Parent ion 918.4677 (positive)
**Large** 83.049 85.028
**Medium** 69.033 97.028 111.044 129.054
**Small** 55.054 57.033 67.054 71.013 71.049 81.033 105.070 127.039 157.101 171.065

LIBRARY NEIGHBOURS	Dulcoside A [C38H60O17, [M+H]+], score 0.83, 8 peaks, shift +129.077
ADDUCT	[M+NH4]+
NEUTRAL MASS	900.4355
FORMULA	C44H68O19
CLASS	Steroids and steroid derivatives / Steroid lactones
NP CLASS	Terpenoids; Steroids; Cardenolides
SMILES	O=C1C=C(C2C(OC(C)=O)CC3(O)C4CCC5CC(OC6CC(OC)C(OC7OC(COC8OC(CO)C(O)C(O)C8O)C(O)C(O)C7O)C(C)O6)CCC5(C)C4CCC23C)CO1
NAME	challenge-055
REPORTED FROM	Nerium oleander
INSTRUMENT	Orbitrap ID-X
COLLISION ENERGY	NCE 60%
